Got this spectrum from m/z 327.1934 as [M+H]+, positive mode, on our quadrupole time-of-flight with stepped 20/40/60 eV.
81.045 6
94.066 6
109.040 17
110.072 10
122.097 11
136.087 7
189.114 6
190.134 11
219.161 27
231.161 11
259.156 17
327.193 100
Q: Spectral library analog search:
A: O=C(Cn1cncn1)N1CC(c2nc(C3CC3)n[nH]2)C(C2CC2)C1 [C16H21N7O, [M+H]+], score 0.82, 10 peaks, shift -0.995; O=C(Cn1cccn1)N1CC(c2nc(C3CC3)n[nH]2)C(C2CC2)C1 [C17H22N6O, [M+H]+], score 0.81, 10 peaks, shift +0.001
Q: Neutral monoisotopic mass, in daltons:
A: 326.1855
Q: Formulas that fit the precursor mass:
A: C17H22N6O (+1.9 ppm), C16H27ClN4O (-3.7 ppm), C16H26N2O5 (+6.0 ppm), C10H27N6O4P (+9.1 ppm); 33 CHNOPSFCl formulas within 10 ppm
Q: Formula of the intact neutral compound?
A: C17H22N6O
Q: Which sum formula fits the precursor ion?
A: C17H23N6O+
Q: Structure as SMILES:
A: O=C(Cn1ccnc1)N1CC(c2nc(C3CC3)n[nH]2)C(C2CC2)C1
